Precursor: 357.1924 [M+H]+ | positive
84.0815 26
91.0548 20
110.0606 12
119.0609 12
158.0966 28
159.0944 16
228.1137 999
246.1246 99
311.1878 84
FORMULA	C19H24N4O3
FRAGMENTS	311.1878 C18H23N4O+, 228.1137 C13H14N3O+
GROUPS	carboxylic acid; amide; benzene ring; piperidine
SMILES	C1(C(=O)O)CCCCN1C(=O)c1nc(C)n(-c2ccccc2C(C)C)n1
INSTRUMENT	Bruker timsTOF Pro 2
COLLISION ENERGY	40 eV
CCS	186.4
